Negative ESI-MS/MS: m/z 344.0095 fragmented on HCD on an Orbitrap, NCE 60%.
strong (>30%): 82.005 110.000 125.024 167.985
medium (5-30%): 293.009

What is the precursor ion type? [M+Cl]-
Predicted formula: C14H12ClNO5
Tentative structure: COc1ccc(NC(=O)c2cc(=O)c(OC)co2)cc1Cl
